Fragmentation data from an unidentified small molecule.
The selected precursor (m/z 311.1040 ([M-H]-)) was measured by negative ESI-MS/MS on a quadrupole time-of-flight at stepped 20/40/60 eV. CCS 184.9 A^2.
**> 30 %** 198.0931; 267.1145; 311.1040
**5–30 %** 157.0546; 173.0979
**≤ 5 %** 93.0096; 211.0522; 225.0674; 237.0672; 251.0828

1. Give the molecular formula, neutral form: C17H16N2O4
2. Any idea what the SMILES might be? n1cc(C(=O)O)c(=O)[nH]c1C=Cc1ccc2c(c1)CC(C)(C)O2
